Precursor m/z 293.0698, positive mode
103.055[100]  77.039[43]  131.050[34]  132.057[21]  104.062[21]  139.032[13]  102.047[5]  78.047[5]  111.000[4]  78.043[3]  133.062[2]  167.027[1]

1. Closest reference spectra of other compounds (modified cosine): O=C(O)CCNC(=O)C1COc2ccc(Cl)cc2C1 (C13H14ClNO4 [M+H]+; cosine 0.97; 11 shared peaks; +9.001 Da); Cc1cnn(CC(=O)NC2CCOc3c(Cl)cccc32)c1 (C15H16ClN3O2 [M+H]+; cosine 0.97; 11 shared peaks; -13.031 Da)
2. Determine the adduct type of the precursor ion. [M+H]+
3. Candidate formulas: C11H20Cl2F2S (-1.9 ppm), C13H18Cl2O3 (-2.7 ppm), C14H13ClN2O3 (+3.6 ppm), C12H15ClF2N2S (+4.3 ppm), C9H10F6N2O2 (-7.3 ppm); 58 CHNOPSFCl formulas within 10 ppm
4. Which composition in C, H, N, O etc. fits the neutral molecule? C14H13ClN2O3
5. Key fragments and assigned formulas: 131.050 C9H7O+, 103.055 C8H7+, 77.039 C6H5+
6. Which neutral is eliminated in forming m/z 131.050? C5H7ClN2O2
7. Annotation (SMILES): Cc1oncc1NC(=O)C1COc2ccc(Cl)cc2C1
8. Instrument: Bruker timsTOF Pro 2
9. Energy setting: 60 eV
10. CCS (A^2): 245.6
